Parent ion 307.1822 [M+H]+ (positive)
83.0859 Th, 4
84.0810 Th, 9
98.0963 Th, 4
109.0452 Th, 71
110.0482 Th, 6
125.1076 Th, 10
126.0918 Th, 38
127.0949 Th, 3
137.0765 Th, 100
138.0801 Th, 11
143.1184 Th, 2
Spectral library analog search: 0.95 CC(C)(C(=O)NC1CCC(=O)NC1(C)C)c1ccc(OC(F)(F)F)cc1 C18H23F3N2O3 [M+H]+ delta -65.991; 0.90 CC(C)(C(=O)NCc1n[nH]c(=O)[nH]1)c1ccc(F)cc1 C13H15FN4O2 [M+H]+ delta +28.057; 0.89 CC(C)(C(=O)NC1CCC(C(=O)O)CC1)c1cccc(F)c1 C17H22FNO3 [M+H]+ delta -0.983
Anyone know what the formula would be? C17H23FN2O2
Fragmentation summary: 137.0765 C9H10F+; 126.0918 C7H12NO+; 125.1076 C7H13N2+; 109.0452 C7H6F+; 84.0810 C5H10N+
Key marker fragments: 109.0452 = fluorobenzyl; 84.0810 = tetrahydropyridinium (piperidine type)
Propose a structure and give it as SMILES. CC(C)(C(=O)NC1CCC(=O)NC1(C)C)c1cccc(F)c1
Instrument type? Bruker timsTOF Pro 2
CE: 40 eV
Collision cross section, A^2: 173.0
